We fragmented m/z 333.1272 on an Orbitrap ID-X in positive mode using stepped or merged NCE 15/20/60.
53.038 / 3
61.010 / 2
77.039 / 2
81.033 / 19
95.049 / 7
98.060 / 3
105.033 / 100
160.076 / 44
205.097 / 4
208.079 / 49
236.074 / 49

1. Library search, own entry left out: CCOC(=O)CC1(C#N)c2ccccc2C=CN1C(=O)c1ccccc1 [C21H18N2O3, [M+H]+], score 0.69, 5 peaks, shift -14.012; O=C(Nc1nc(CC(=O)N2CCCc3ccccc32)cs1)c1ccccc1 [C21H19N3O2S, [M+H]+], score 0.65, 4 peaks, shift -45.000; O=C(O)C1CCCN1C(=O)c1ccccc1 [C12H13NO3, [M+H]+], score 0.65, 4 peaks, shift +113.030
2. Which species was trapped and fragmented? [M+H]+
3. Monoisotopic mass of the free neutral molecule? 332.1195
4. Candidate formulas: C17H20N2O3S (+1.4 ppm), C12H23F3N2OS2 (-1.4 ppm), C12H15F3N6O2 (-2.8 ppm), C9H24N4O5S2 (+3.3 ppm); 37 CHNOPSFCl formulas within 5 ppm
5. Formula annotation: C17H20N2O3S
6. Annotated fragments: 236.074 C12H14NO2S+; 208.079 C11H14NOS+; 205.097 C11H13N2O2+; 160.076 C10H10NO+; 105.033 C7H5O+; 81.033 C5H5O+
7. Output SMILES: C(CC(NC(=O)c1ccccc1)C(=O)NCc1ccco1)SC
